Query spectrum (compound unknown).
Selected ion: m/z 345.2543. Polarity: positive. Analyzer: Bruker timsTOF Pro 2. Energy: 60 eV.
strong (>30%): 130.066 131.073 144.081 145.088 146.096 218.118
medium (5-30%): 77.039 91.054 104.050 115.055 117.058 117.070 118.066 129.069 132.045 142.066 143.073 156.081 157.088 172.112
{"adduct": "[M+H]+", "formula": "C21H32N2O2", "smiles": "CC(C)CCN(C(=O)c1ccc(N2CCC(C(C)O)C2)cc1)C1CC1", "name": "N-cyclopropyl-4-[3-(1-hydroxyethyl)pyrrolidin-1-yl]-N-(3-methylbutyl)benzamide"}
